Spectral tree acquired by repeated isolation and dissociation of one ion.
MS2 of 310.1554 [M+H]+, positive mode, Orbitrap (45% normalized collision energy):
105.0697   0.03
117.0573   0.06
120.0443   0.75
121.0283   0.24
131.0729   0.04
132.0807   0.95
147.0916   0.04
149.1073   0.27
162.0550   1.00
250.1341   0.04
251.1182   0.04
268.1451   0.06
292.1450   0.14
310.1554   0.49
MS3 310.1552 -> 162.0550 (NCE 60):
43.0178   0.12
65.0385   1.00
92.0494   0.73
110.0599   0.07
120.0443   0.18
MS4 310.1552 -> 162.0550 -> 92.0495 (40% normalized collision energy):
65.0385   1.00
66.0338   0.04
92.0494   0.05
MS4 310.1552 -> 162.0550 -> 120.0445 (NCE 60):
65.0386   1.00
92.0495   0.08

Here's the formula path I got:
C18H20N3O2+ -(C9H12N2)-> C9H8NO2+ -(C3H2O2)-> C6H6N+
C18H20N3O2+ -(C9H12N2)-> C9H8NO2+ -(C2H2O)-> C7H6NO+
formula	C18H19N3O2
smiles	CC(=O)Nc1ccc(C(=O)NCc2ccc(C3CC3)nc2)cc1
